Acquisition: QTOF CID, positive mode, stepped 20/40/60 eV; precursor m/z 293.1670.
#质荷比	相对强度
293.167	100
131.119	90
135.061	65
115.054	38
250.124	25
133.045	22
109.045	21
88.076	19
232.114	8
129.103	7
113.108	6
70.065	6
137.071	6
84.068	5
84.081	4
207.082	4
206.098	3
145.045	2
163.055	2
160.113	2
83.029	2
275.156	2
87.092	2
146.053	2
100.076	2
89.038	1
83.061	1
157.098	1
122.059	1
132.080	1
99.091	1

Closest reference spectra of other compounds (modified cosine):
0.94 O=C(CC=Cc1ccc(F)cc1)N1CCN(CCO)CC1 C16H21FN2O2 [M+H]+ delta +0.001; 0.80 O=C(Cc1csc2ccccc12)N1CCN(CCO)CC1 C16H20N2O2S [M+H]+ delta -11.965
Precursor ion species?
[M+H]+
What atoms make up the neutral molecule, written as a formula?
C16H21FN2O2
IHD?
7
Functional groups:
amide, alcohol, tertiary amine, benzene ring, piperazine, aryl fluoride
Propose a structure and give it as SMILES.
O=C(CC=Cc1cccc(F)c1)N1CCN(CCO)CC1
